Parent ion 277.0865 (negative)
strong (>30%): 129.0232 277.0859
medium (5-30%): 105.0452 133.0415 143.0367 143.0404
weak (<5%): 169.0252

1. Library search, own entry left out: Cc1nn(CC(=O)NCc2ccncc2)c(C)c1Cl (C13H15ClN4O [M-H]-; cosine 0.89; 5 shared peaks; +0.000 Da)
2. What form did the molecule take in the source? [M-H]-
3. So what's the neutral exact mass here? 278.0934
4. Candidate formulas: C13H15ClN4O (+1.2 ppm), C10H15F5O3 (-1.3 ppm), C9H16FN4O3P (-2.3 ppm), C13H14F4O2 (+2.8 ppm), C16H13F3O (+6.9 ppm); 33 CHNOPSFCl formulas within 10 ppm
5. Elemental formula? C13H15ClN4O
6. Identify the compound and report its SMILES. c1ccc(CNC(=O)Cn2nc(C)c(Cl)c2C)cn1
7. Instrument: Bruker timsTOF Pro 2
8. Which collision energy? 20 eV
9. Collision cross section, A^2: 166.7
